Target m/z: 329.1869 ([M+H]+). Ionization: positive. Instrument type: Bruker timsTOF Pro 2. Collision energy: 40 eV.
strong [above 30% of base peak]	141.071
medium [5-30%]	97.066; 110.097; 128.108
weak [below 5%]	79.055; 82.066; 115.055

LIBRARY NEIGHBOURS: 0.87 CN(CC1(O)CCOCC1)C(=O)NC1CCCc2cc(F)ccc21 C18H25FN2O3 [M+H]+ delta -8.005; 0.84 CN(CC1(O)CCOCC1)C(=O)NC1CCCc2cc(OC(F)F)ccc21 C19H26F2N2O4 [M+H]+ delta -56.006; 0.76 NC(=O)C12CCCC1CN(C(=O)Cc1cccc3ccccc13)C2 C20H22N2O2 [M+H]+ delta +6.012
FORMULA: C19H24N2O3
FRAGMENTS: 141.071 C11H9+, 128.108 C7H14NO+, 97.066 C6H9O+
GROUPS: alcohol; urea; benzene ring
SMILES: CN(CC1(O)CCOCC1)C(=O)NCc1ccc2ccccc2c1
